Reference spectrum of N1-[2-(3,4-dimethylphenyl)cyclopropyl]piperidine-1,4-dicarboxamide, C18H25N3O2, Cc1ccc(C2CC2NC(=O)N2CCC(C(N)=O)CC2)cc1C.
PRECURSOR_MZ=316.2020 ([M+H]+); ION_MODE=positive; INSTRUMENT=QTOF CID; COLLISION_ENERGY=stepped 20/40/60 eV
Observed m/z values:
high (>30%): 112.076 [C6H10NO+],145.102 [C11H13+],155.082 [C7H11N2O2+] | mid (5-30%): 67.055 [C5H7+],84.082 [C5H10N+],110.061 [C6H8NO+],127.087 [C6H11N2O+],130.078 [C10H10+],316.203 [C18H26N3O2+] | low (<5%): 94.066 [C6H8N+],105.070 [C8H9+],129.103 [C6H13N2O+]
CCS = 183.5
